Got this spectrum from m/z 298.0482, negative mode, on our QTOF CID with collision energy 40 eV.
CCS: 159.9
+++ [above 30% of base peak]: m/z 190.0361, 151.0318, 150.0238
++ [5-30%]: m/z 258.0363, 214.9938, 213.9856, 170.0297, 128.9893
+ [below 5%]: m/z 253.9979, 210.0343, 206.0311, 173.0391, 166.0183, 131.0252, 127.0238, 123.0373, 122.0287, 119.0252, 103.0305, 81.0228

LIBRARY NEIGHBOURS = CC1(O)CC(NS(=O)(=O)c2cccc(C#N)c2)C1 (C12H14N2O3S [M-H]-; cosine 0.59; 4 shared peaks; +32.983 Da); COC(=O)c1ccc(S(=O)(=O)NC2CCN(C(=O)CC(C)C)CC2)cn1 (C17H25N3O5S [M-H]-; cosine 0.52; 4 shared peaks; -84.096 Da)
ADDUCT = [M-H]-
FORMULA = C9H12F3N3O3S
FRAGMENTS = 258.0363 C9H9FN3O3S-, 214.9938 C7H4FN2O3S-, 151.0318 C7H4FN2O-
RDBE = 4
SMILES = CN(C)S(=O)(=O)c1c[nH]c(C(=O)NCC(F)(F)F)c1
NAME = 4-(dimethylsulfamoyl)-N-(2,2,2-trifluoroethyl)-1H-pyrrole-2-carboxamide
